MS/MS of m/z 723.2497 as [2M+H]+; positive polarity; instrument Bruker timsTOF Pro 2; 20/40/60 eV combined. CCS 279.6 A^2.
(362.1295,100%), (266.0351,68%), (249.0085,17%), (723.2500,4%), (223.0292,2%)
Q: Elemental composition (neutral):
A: C16H19N5O3S
